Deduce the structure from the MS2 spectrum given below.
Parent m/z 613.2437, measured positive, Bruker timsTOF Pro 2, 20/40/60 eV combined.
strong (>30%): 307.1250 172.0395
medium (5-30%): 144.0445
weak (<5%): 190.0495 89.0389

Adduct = [2M+H]+
Neutral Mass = 306.1180
Precursor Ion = C32H33F4N4O4+
Fragments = 307.1250 C16H17F2N2O2+; 172.0395 C10H6NO2+; 144.0445 C9H6NO+
Formula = C16H16F2N2O2
Rdbe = 9
Groups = amide; benzene ring; pyridine; piperidine
Smiles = c1(=O)[nH]c(C(=O)N2CC(F)(F)CCC2C)cc2ccccc12
Name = 3-(5,5-difluoro-2-methylpiperidine-1-carbonyl)-1,2-dihydroisoquinolin-1-one
